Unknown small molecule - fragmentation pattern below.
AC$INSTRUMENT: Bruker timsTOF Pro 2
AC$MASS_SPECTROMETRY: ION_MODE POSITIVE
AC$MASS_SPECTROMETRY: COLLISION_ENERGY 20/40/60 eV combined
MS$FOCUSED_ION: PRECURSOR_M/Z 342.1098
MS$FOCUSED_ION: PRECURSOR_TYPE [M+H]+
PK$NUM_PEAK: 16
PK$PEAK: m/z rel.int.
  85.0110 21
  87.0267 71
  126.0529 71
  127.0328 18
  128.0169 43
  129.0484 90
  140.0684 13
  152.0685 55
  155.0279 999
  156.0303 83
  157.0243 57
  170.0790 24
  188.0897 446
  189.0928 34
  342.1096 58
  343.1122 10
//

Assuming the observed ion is [M+H]+, M is 342.1098 - 1.0073 = 341.1025 Da.
10 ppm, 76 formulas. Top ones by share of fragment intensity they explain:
C12H18F3N3O3S +1.3 ppm, 100%
C15H20FN3OS2 -1.9 ppm, 96%
C10H15N9O3S +2.0 ppm, 100%
C15H17F2N3O2S +4.6 ppm, 96%
C12H21F2N3O2S2 -5.3 ppm, 96%
Candidates C12H18F3N3O3S and C10H15N9O3S explain the spectrum equally; C12H18F3N3O3S is correct (+1.3 ppm, RDBE 4).
MS2 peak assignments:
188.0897 C6H13F3NO2+, loss of C6H6N2OS
155.0279 C6H7N2OS+, loss of C6H12F3NO2
152.0685 C6H9F3N+, loss of C6H10N2O3S
129.0484 C5H9N2S+, loss of C7H10F3NO3
126.0529 C4H7F3N+, loss of C8H12N2O3S
Structural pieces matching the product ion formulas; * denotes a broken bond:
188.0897 *N(CCC(F)(F)F)CC(O)CO
155.0279 *C(=O)Nc1nc(C)c(C)s1
129.0484 *Nc1nc(C)c(C)s1
126.0529 *CN(*)CCC(F)(F)F
Compound: Cc1nc(NC(=O)N(CCC(F)(F)F)CC(O)CO)sc1C; Formula: C12H18F3N3O3S
